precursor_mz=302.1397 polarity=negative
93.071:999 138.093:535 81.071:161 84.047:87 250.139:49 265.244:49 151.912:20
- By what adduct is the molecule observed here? [M-H]-
- Monoisotopic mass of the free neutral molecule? 303.1471
- Provide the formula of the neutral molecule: C17H21NO4
- Which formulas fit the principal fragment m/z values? 138.093 C8H12NO-; 93.071 C7H9-; 84.047 C4H6NO-; 81.071 C6H9-
- Annotation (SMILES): c1cc(C(=O)O)ccc1CN(C)C(=O)C1CC12CCOCC2
- MS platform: Bruker timsTOF Pro 2
- CE: 60 eV
- CCS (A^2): 197.2
